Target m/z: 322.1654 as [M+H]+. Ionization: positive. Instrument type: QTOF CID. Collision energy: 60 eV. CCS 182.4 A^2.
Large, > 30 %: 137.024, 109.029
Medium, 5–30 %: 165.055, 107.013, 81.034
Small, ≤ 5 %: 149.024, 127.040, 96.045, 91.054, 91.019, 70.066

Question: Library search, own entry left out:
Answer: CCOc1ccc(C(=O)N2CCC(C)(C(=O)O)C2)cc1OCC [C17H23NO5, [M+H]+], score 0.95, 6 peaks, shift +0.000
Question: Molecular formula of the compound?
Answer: C17H23NO5
Question: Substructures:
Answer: carboxylic acid; amide; benzene ring; pyrrolidine
Question: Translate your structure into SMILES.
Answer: CCCOc1ccc(C(=O)N2CCC(C(=O)O)C2)cc1OCC
